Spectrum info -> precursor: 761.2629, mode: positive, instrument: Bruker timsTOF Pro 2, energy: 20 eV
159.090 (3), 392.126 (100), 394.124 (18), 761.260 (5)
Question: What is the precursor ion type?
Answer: [2M+Na]+
Question: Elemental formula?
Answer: C19H20ClN5O
Question: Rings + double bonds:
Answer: 12
Question: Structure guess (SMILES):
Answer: Cc1cn(-c2ccccc2Cl)nc1NC(=O)N(C)C(C)c1ccccn1
